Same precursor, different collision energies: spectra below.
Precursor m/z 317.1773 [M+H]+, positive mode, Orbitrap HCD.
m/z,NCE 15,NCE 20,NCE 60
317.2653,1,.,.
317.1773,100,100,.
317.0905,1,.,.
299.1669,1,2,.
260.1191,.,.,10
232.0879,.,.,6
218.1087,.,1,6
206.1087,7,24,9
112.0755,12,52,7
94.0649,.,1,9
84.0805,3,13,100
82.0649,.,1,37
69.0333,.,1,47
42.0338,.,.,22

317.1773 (C17H22FN4O+) dominates at low energy and 84.0805 (C5H10N+) at high energy.
What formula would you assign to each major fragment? 206.1087 C11H13FN3+, 112.0755 C6H10NO+, 84.0805 C5H10N+, 82.0649 C5H8N+, 69.0333 C4H5O+, 42.0338 C2H4N+
Predicted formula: C17H21FN4O
Compound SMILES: C1CN(C)CC1C(=O)Nc1ccc(-n2nc(C)cc2C)c(F)c1
